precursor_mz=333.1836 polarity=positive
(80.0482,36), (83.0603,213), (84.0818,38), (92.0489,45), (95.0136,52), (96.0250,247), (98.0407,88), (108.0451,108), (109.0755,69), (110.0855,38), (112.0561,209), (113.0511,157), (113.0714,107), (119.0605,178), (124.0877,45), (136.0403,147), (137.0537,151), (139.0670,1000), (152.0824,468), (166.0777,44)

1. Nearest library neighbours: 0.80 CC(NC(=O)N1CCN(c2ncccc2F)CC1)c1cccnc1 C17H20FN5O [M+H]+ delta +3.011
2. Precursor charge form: [M+H]+
3. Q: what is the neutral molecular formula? C16H21FN6O
4. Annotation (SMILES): Cc1nn(C)c(C)c1NC(=O)N1CCN(c2ncccc2F)CC1
5. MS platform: Bruker timsTOF Pro 2
6. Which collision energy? 60 eV
7. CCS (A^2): 181.2
